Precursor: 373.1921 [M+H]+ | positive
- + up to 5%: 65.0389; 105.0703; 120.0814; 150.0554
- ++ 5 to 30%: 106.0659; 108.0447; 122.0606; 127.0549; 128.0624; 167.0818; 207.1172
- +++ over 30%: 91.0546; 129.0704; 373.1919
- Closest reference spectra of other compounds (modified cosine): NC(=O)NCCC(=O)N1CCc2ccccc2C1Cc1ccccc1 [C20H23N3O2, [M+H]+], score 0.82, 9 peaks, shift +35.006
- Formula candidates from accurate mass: C12H27F2N6O3P (-0.6 ppm), C24H24N2O2 (+2.8 ppm), C12H30FN6O2PS (-6.5 ppm); 70 CHNOPSFCl formulas within 10 ppm
- What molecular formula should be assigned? C24H24N2O2
- Write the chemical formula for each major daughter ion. 129.0704 C10H9+; 128.0624 C10H8+; 91.0546 C7H7+
- Any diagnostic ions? 91.0546 = benzyl/tropylium
- Assigned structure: O=C(CCc1ccc(=O)[nH]c1)NC(c1ccccc1)C1CC1c1ccccc1
- MS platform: Bruker timsTOF Pro 2
- Which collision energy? 20/40/60 eV combined
- CCS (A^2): 188.8
